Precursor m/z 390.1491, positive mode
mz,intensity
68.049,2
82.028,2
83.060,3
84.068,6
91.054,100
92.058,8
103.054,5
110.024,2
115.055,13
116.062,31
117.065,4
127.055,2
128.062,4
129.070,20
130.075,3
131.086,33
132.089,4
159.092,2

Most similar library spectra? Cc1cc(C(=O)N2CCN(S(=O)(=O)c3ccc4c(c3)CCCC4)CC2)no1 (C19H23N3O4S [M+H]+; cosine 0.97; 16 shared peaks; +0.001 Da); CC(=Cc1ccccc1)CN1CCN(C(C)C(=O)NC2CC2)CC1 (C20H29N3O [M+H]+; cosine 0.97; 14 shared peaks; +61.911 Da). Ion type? [M+H]+. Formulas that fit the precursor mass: C16H21F6NO3 (-1.9 ppm), C19H23N3O4S (+2.3 ppm), C22H19F4NO (+4.0 ppm); 110 CHNOPSFCl formulas within 10 ppm. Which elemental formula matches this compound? C19H23N3O4S. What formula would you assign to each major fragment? 131.086 C10H11+; 129.070 C10H9+; 116.062 C9H8+; 115.055 C9H7+; 91.054 C7H7+. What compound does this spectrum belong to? 1-(3-methyl-1,2-oxazole-5-carbonyl)-4-(5,6,7,8-tetrahydronaphthalene-2-sulfonyl)piperazine. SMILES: Cc1cc(C(=O)N2CCN(S(=O)(=O)c3ccc4c(c3)CCCC4)CC2)on1. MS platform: Bruker timsTOF Pro 2. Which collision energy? 60 eV. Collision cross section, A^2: 195.3.
